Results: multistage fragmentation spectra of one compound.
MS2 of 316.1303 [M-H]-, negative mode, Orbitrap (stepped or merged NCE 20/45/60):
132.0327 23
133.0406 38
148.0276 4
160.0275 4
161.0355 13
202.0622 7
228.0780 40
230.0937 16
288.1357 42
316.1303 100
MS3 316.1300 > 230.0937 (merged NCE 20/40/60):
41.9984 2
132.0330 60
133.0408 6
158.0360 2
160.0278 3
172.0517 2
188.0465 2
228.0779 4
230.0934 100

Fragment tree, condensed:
C16H18N3O4- -(C4H6O2)-> C12H12N3O2-
formula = C16H19N3O4
smiles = CC(C)(O)C1CCCN1C(=O)c1ccc2[nH]c(=O)c(=O)[nH]c2c1
